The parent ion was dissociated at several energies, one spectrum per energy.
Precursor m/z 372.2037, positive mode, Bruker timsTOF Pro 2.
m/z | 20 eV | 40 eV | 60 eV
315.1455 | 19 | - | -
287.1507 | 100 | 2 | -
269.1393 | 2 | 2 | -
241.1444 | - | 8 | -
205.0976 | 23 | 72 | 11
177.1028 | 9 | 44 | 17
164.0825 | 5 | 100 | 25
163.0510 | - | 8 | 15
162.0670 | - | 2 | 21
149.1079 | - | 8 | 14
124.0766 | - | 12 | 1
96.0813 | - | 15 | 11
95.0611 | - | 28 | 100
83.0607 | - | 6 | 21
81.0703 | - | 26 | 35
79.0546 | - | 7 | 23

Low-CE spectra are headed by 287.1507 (C15H19N4O2+); high-CE spectra are headed by 95.0611 (C5H7N2+).
- Which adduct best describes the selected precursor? [M+H]+
- Assign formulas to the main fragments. 315.1455 C16H19N4O3+; 287.1507 C15H19N4O2+; 205.0976 C11H13N2O2+; 177.1028 C10H13N2O+; 164.0825 C8H10N3O+; 162.0670 C8H8N3O+; 149.1079 C9H13N2+; 124.0766 C7H10NO+
- Formula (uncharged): C19H25N5O3
- SMILES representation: C=CCNC(=O)C1(NC(=O)c2cc(Cn3cc(C)cn3)on2)CCCCC1
